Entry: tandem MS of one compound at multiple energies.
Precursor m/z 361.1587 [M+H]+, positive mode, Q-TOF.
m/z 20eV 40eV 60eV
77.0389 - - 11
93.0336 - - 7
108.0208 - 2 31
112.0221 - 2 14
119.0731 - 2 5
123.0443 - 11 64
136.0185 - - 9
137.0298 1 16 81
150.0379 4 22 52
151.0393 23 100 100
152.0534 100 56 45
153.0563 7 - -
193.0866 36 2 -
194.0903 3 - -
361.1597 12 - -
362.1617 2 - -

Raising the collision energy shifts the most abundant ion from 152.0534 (C8H10NS+) to 151.0393 (C8H7O3+).
{"fragments": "193.0866 C11H13O3+, 152.0534 C8H10NS+, 151.0393 C8H7O3+, 150.0379 C8H8NS+, 137.0298 C7H7NS+, 123.0443 C7H7O2+, 112.0221 C5H6NS+, 77.0389 C6H5+", "formula": "C19H24N2O3S", "smiles": "COc1cc(C(=O)NC(c2nc(C)cs2)C2CC2)ccc1OC(C)C"}
